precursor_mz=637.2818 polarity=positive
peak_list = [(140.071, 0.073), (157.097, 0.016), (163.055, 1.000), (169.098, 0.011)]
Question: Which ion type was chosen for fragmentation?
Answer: [2M+H]+
Question: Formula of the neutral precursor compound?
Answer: C17H19FN2O3
Question: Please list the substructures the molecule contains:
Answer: amide, lactam, benzene ring, furan, aryl fluoride
Question: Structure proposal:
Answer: Cc1c(CNC(=O)C2CCN(C)C(=O)C2)oc2ccc(F)cc12
Question: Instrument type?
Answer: Bruker timsTOF Pro 2
Question: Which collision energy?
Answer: 60 eV
Question: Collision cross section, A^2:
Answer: 230.9
